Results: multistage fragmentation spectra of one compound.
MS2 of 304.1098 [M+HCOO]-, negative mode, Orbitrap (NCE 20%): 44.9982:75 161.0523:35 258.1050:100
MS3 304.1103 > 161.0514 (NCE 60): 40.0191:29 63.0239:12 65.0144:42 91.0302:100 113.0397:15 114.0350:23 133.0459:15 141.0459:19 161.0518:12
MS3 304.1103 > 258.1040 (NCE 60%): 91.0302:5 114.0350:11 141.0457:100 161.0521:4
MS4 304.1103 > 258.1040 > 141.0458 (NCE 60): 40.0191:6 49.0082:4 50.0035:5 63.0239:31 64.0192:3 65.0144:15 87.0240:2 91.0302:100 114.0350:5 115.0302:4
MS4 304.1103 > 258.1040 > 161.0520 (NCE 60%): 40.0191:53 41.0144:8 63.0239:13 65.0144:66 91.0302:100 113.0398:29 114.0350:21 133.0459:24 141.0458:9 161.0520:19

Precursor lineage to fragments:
C15H15FN3O3- -(C6H9NO3)-> C9H6FN2-
C15H15FN3O3- -(CH2O2)-> C14H13FN3O- -(C5H8FNO)-> C9H5N2-
C15H15FN3O3- -(CH2O2)-> C14H13FN3O- -(C5H7NO)-> C9H6FN2-
1. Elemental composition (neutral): C14H14FN3O
2. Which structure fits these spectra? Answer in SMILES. c1cc(-c2ccn[nH]2)cc(C(=O)NCC2CC2)c1F
